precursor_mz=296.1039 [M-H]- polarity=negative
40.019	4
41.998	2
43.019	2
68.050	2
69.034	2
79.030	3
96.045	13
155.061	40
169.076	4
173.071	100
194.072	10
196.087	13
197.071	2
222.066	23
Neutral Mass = 297.1113
Formula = C16H15N3O3
Smiles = c1cc(-c2cncnc2)ccc1C(=O)N1CCCC1C(=O)O
Instrument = Orbitrap ID-X
Collision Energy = NCE 60%
